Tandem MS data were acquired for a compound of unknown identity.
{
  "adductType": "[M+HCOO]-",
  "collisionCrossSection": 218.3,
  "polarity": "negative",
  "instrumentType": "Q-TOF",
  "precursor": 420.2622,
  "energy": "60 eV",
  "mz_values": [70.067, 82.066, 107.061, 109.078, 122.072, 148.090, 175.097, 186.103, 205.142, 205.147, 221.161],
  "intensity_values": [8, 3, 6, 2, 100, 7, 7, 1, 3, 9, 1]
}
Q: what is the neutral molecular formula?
C20H33N5O2
Please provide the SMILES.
O=C(NC1CCN(c2cc(C)nc(C)n2)CC1)NC1CC(C)(C)OC1(C)C
